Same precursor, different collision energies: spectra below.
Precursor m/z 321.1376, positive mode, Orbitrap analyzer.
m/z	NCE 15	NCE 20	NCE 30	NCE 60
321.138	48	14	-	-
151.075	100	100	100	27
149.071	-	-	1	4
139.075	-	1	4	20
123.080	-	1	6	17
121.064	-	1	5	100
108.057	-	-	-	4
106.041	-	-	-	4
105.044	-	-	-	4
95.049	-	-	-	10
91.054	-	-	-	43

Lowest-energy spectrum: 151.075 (C9H11O2+) on top. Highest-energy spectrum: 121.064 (C8H9O+) on top.
ADDUCT: [M+H]+
FORMULA: C15H20N4O2S
NAME: 1-[(2,5-dimethoxyphenyl)methyl]-4-(1,3,4-thiadiazol-2-yl)piperazine
SMILES: COc1ccc(OC)c(CN2CCN(c3nncs3)CC2)c1
